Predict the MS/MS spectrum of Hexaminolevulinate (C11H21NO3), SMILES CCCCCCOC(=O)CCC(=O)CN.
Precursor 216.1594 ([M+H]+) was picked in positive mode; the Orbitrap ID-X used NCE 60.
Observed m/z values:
+++ (above 30% of base peak)	41.0384 [C3H5+],55.0176 [C3H3O+],68.0491 [C4H6N+],86.0597 [C4H8NO+]
++ (5-30%)	43.0541 [C3H7+],44.0129,53.0383 [C4H5+],56.0492 [C3H6N+],57.0696 [C4H9+],60.0441 [C2H6NO+],69.0331 [C4H5O+],72.0440 [C3H6NO+],96.0440 [C5H6NO+]
+ (below 5%)	43.0177 [C2H3O+],73.0280 [C3H5O2+],114.0546 [C5H8NO2+]
